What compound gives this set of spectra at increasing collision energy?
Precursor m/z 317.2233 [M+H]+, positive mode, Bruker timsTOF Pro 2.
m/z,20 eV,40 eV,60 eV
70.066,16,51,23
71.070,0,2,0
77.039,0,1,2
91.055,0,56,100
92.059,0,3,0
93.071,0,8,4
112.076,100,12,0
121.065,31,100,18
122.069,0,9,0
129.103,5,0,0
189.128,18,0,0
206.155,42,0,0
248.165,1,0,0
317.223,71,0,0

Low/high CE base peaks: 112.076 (C6H10NO+) / 91.055 (C7H7+).
fragments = 206.155 C13H20NO+, 189.128 C13H17O+, 121.065 C8H9O+, 112.076 C6H10NO+, 91.055 C7H7+, 70.066 C4H8N+
formula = C19H28N2O2
smiles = COc1ccccc1C1(CNC2CCCNC(=O)C2)CCCC1
